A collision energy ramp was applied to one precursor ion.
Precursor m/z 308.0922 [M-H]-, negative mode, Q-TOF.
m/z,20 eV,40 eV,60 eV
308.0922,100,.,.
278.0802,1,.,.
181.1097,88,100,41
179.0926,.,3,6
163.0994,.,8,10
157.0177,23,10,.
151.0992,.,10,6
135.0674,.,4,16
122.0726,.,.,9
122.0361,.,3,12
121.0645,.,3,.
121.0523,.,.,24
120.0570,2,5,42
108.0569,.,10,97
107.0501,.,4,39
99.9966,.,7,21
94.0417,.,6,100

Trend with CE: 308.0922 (C13H15ClN5O2-) dominant early, 94.0417 (C4H4N3-) dominant late.
{"fragments": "181.1097 C8H13N4O-; 163.0994 C8H11N4-; 157.0177 C6H6ClN2O-; 151.0992 C7H11N4-; 135.0674 C6H7N4-; 122.0361 C5H4N3O-; 120.0570 C6H6N3-; 108.0569 C5H6N3-", "formula": "C13H16ClN5O2", "smiles": "CN(CC1OCCC1c1ncn[nH]1)C(=O)c1cc(Cl)c[nH]1", "name": "4-chloro-N-methyl-N-{[(2S,3S)-3-(1H-1,2,4-triazol-5-yl)oxolan-2-yl]methyl}-1H-pyrrole-2-carboxamide"}
